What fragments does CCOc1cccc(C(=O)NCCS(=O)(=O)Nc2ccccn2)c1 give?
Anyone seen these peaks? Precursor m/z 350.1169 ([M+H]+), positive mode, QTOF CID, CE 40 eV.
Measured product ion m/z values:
mass/charge	int	assignment
77.039	5	C6H5+
78.034	4	C5H4N+
91.055	4	C7H7+
93.034	3	C6H5O+
94.053	2	C5H6N2+
95.061	22	C5H7N2+
121.029	13	C7H5O2+
121.065	26	C8H9O+
149.060	100	C9H9O2+
164.071	11	C9H10NO2+
185.038	3	C7H9N2O2S+
192.102	63	C11H14NO2+
Collision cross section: 184.8
